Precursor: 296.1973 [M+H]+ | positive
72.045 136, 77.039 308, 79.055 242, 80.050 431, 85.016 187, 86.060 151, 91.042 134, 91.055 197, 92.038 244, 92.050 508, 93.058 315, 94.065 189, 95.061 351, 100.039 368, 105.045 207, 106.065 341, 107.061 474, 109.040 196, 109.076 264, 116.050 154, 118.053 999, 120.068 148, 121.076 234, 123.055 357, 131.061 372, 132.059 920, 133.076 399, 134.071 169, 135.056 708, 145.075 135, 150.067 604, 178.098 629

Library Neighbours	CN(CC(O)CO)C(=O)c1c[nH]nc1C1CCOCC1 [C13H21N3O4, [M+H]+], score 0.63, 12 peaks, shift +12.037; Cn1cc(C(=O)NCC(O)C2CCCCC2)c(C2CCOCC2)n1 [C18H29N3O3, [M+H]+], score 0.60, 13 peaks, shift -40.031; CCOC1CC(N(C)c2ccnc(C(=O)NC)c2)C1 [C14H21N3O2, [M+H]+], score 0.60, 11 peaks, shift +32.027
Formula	C15H25N3O3
Fragments	178.098 C9H12N3O+, 150.067 C7H8N3O+, 135.056 C7H7N2O+, 133.076 C8H9N2+, 118.053 C7H6N2+, 107.061 C6H7N2+, 92.050 C6H6N+, 80.050 C5H6N+
Smiles	CCN(CC(OC)OC)C(=O)c1c(C2CCC2)cnn1C
Name	4-cyclobutyl-N-(2,2-dimethoxyethyl)-N-ethyl-1-methyl-1H-pyrazole-5-carboxamide
Instrument	Bruker timsTOF Pro 2
Collision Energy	60 eV
Ccs	169.5
